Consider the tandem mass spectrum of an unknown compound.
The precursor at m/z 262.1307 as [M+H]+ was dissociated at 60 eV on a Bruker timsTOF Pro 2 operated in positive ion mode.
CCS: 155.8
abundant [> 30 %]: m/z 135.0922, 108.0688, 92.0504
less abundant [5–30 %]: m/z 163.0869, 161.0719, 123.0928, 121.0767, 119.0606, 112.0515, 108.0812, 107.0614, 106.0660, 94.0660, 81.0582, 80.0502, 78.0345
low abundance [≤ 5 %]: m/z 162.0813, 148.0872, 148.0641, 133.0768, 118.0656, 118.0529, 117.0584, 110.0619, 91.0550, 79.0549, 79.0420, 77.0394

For [M+H]+ the neutral molecule weighs 262.1307 - 1.0073 = 261.1234.
Note: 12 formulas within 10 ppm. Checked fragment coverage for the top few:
C9H16FN5O3 -1.1 ppm, 90%
C10H20N3O3P -3.1 ppm, 90%
C12H15N5O2 +3.3 ppm, 99%
C7H16ClN9 +6.5 ppm, 73%
C9H19N5O2S -9.7 ppm, 88%
Most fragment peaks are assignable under C12H15N5O2, so it is kept (+3.3 ppm, RDBE 8).
What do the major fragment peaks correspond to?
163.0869 C9H11N2O+, loss of C3H5N3O
135.0922 C8H11N2+, loss of C4H5N3O2
123.0928 C7H11N2+, loss of C5H5N3O2
112.0515 C4H6N3O+, loss of C8H10N2O
108.0688 C6H8N2+, loss of C6H8N3O2
94.0660 C6H8N+, loss of C6H8N4O2
92.0504 C6H6N+, loss of C6H10N4O2
Candidate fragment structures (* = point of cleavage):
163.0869 *CC(=O)N(C)c1ccc(C)cn1
123.0928 *N(C)c1ccc(C)cn1
112.0515 *Cn1ncn(C)c1=O
94.0660 *c1ccc(C)cn1
Assigned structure Cc1ccc(N(C)C(=O)Cn2ncn(C)c2=O)nc1; molecular formula C12H15N5O2.
